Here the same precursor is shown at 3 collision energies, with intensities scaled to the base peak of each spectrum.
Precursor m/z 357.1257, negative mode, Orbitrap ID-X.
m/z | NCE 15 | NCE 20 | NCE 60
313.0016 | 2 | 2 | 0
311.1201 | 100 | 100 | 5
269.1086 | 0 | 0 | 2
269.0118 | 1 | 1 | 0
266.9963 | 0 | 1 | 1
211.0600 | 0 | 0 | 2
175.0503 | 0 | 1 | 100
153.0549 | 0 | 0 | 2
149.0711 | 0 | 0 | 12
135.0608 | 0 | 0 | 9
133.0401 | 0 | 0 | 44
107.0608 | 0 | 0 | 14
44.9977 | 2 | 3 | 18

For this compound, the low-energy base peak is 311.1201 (C18H16FN2O2-) and the high-energy base peak is 175.0503 (C9H7N2O2-).
Adduct	[M+HCOO]-
Fragments	311.1201 C18H16FN2O2-, 175.0503 C9H7N2O2-, 149.0711 C8H9N2O-, 133.0401 C7H5N2O-, 107.0608 C6H7N2-
Formula	C18H17FN2O2
Smiles	CC(=O)Nc1cccc(NC(=O)C2(c3ccc(F)cc3)CC2)c1
